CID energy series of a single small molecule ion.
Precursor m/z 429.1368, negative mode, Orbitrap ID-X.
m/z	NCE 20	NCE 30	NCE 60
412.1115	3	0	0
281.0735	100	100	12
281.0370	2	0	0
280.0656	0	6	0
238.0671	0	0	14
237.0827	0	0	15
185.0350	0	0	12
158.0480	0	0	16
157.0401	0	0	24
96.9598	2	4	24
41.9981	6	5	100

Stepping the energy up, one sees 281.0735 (C16H10FN2O2-) lose its lead to 41.9981 (CNO-).
Which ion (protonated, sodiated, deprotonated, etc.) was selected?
[M-H]-
Q: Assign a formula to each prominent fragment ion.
281.0735 C16H10FN2O2-; 238.0671 C15H9FNO-; 237.0827 C15H10FN2-; 185.0350 C10H5N2O2-; 158.0480 C9H6N2O-; 157.0401 C9H5N2O-; 41.9981 CNO-
Formula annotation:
C24H19FN4O3
Report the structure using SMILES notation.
NC(=O)Nc1ccc(CNC(=O)c2ccccc2-c2ncc(-c3ccc(F)cc3)o2)cc1
